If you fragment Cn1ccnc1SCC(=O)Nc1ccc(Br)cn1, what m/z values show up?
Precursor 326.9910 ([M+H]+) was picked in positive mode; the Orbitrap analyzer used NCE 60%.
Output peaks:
strong (>30%): 127.0325 [C5H7N2S+] 184.9711 [C6H6BrN2+] 155.0275 [C6H7N2OS+] 212.9662 [C7H6BrN2O+]
medium (5-30%): 113.0168 [C4H5N2S+] 95.0604 [C5H7N2+] 173.9553 83.0604 [C4H7N2+] 115.0325 [C4H7N2S+] 82.0525 [C4H6N2+] 172.9712 [C5H6BrN2+]
weak (<5%): 71.9902 [C2H2NS+] 157.9601 [C5H5BrN+]
